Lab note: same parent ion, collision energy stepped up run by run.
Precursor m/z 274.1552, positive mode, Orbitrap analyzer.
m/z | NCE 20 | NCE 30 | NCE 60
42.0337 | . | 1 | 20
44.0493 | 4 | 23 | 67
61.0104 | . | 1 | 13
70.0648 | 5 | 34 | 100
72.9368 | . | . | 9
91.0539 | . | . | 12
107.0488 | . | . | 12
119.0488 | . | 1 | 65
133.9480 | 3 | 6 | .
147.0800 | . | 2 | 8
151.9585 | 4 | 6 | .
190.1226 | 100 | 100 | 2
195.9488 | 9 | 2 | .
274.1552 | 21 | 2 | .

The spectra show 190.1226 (C12H16NO+) as the strongest signal at low energy, with 70.0648 (C4H8N+) taking its place at high energy.
{"adduct": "[M+H]+", "fragments": "190.1226 C12H16NO+, 119.0488 C8H7O+, 107.0488 C7H7O+, 91.0539 C7H7+, 70.0648 C4H8N+, 44.0493 C2H6N+, 42.0337 C2H4N+", "formula": "C15H19N3O2", "smiles": "Cc1nc(CN2CCC(c3ccc(O)cc3)CC2)no1"}
